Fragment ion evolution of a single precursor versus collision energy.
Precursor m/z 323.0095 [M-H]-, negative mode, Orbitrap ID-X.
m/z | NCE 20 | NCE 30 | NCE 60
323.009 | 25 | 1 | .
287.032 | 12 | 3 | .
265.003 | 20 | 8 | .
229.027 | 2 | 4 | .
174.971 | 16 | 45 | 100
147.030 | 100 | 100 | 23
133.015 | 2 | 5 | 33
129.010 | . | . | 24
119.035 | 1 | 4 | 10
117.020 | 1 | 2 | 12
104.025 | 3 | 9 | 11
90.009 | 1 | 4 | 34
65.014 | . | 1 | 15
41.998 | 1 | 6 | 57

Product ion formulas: 287.032 C13H8ClN4O2-, 265.003 C11H7Cl2N4-, 147.030 C6H3N4O-, 133.015 C5HN4O-, 119.035 C5H3N4-, 117.020 C5HN4-, 104.025 C5H2N3-, 90.009 C4N3-
What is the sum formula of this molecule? C13H10Cl2N4O2
Resolved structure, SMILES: Cc1cc(Cl)cc(Cl)c1OCC(=O)Nc1[nH]ncc1C#N
Name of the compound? N-(4-cyano-1H-pyrazol-5-yl)-2-(2,4-dichloro-6-methylphenoxy)acetamide
